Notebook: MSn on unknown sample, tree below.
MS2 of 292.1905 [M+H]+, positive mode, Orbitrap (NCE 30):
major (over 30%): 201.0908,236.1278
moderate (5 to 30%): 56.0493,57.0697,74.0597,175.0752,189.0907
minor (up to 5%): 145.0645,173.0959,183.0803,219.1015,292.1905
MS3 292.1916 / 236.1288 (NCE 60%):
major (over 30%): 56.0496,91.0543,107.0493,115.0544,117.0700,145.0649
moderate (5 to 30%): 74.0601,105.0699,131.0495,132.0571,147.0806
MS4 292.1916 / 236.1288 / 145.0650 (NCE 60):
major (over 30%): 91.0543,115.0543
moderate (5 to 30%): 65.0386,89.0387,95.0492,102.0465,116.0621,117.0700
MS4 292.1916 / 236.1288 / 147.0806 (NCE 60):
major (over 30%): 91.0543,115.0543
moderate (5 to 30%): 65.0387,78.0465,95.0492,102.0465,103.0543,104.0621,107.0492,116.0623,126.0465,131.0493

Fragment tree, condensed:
C17H26NO3+, minus C4H8 gives C13H18NO3+, minus C3H9NO2 gives C10H9O+
C17H26NO3+, minus C4H8 gives C13H18NO3+, minus C3H7NO2 gives C10H11O+
- Molecular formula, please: C17H25NO3
- Superclass/class: Benzenoids > Tetralins
- Structure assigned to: Levobunolol
- Structure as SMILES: CC(C)(C)NCC(O)COc1cccc2c1CCCC2=O
